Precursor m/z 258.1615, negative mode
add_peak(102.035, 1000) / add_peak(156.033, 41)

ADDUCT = [M-H]-
CANDIDATE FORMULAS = C15H21N3O (+1.2 ppm), C12H22FN3O2 (-3.2 ppm), C14H26ClNO (-5.8 ppm), C10H21F4N3 (+6.2 ppm), C8H18FN9 (+7.2 ppm); 6 CHNOPSFCl formulas within 10 ppm
FORMULA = C15H21N3O
FRAGMENTS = 156.033 C9H4N2O-, 102.035 C7H4N-
SMILES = CC(C)(CC)NC(=O)NC(C)c1cccc(C#N)c1
INSTRUMENT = Bruker timsTOF Pro 2
COLLISION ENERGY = 40 eV
CCS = 167.7
